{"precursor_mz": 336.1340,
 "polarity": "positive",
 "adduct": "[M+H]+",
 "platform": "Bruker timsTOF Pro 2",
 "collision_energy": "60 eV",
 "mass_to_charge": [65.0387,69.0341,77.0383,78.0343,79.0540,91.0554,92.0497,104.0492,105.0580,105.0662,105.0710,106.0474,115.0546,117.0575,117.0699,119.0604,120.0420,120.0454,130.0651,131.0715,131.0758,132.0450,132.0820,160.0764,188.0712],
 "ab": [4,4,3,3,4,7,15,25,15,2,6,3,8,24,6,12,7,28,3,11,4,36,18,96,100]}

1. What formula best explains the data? C19H17N3O3
2. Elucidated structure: O=C1CN(C(=O)c2ccc(N3CCCC3=O)cc2)c2ccccc2N1
